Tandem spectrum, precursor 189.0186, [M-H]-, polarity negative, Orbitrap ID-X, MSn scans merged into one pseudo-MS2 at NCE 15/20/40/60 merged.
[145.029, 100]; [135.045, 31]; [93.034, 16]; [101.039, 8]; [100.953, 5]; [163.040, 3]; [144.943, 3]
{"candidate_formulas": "C5H7ClN4O2 (+0.6 ppm), C5H6F4O3 (+3.0 ppm), C10H6O4 (-3.9 ppm); 5 CHNOPSFCl formulas within 5 ppm", "formula": "C10H6O4", "fragments": "145.029 C9H5O2-; 101.039 C8H5-", "groups": "carboxylic acid, benzene ring", "smiles": "O=C(O)c1cc(=O)c2ccccc2o1", "name": "chromocarb"}
